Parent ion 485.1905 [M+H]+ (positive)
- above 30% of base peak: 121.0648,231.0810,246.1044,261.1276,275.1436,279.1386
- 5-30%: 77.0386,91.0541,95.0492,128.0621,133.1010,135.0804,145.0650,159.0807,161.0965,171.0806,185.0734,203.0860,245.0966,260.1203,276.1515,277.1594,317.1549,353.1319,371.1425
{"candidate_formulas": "C14H30F2N4O12 (+0.8 ppm), C25H31ClF2O5 (+0.9 ppm), C16H35F2N2O8PS (+2.6 ppm), C24H35Cl2N2O2P (+3.9 ppm), C17H28F3N6O5P (+4.4 ppm); 157 CHNOPSFCl formulas within 5 ppm", "formula": "C25H31ClF2O5", "fragments": "353.1319 C19H23ClFO3+, 279.1386 C16H20FO3+, 276.1515 C17H21FO2+, 159.0807 C11H11O+, 135.0804 C9H11O+, 133.1010 C10H13+, 121.0648 C8H9O+, 91.0541 C7H7+", "class": "Pregnane steroids", "smiles": "CCC(=O)OC1(C(=O)CCl)C(C)CC2C3CC(F)C4=CC(=O)C=CC4(C)C3(F)C(O)CC21C", "name": "Halobetasol propionate", "instrument": "Orbitrap ID-X, MSn scans merged into one pseudo-MS2", "collision_energy": "merged NCE 15/20/40/60"}
